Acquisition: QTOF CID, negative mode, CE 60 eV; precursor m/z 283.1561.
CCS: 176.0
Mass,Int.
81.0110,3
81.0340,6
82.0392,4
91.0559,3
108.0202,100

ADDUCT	[M-H]-
NEUTRAL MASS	284.1637
FORMULA	C16H20N4O
FRAGMENTS	108.0202 C4H2N3O-; 82.0392 C3H4N3-; 81.0340 C5H5O-
GROUPS	urea; benzene ring; piperidine; pyrazole
SMILES	Cc1ccc(C2CCCCN2C(=O)Nc2cn[nH]c2)cc1
